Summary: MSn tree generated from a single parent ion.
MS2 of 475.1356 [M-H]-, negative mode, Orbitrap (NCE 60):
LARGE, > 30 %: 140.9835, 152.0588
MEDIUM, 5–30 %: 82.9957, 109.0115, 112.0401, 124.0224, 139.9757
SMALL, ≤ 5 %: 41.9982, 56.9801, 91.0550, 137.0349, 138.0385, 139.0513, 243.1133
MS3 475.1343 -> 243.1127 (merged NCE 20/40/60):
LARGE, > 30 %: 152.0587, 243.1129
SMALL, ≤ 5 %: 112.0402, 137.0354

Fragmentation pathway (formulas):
C23H27N2O5S2- -(C9H12O3S2)-> C14H15N2O2-
Q: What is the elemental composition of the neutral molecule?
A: C23H28N2O5S2
Q: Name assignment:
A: Temocapril
Q: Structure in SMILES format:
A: CCOC(=O)C(CCc1ccccc1)NC1CSC(c2cccs2)CN(CC(=O)O)C1=O
